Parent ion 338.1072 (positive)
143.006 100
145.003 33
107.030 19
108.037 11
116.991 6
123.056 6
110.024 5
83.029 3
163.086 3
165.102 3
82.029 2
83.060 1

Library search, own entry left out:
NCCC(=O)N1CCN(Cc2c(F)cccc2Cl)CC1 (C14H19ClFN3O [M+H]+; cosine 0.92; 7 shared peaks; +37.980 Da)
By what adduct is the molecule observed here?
[M+H]+
Q: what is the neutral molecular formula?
C16H17ClFN3O2
Can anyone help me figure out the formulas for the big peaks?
143.006 C7H5ClF+, 110.024 C5H4NO2+, 108.037 C7H5F+, 107.030 C7H4F+
Assigned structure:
C1CN(C(=O)c2cc(C)on2)CCN1Cc1c(F)cccc1Cl
Instrument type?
Bruker timsTOF Pro 2
CE:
60 eV
CCS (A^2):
177.3
